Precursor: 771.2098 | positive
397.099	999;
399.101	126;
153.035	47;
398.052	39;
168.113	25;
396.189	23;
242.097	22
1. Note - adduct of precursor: [2M+Na]+
2. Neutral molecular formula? C19H19FN2O3S
3. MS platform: Bruker timsTOF Pro 2
4. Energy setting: 60 eV
5. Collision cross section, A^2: 264.0
